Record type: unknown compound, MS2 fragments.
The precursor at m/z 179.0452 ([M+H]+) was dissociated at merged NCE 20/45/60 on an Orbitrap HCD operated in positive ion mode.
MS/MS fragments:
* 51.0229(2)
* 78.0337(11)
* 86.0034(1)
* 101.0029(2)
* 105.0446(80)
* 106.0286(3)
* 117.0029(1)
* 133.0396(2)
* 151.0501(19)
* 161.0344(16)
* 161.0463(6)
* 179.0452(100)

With [M+H]+ as the ion type, we get M = 179.0452 - 1.0073 = 178.0379.
Candidates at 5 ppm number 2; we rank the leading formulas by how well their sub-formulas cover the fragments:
C8H6N2O3 +0.5 ppm, 93%
C6H8F2N2S +1.7 ppm, 9%
C6H8F2N2S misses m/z 151.0501; C8H6N2O3 gets it as C7H7N2O2+.
Chosen: C8H6N2O3. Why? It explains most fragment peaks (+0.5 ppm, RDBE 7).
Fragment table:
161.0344 C8H5N2O2+, loss of water (H2O)
151.0501 C7H7N2O2+, loss of carbon monoxide (CO)
105.0446 C6H5N2+, loss of C2H2O3
Fragment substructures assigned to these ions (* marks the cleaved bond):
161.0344 *C(=O)c1cccc2[nH]c(=O)[nH]c12
Correct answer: O=C(O)c1cccc2[nH]c(=O)[nH]c12 with formula C8H6N2O3
